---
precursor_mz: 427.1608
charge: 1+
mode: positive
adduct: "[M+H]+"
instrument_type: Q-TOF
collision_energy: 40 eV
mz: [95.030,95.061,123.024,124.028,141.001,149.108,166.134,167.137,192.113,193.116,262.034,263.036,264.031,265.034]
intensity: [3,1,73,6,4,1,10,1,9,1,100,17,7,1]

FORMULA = C22H23FN4O2S
SMILES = Cc1cc(NC(=O)c2cccc(F)c2)sc1C(=O)N1CCCC(c2ccnn2C)C1
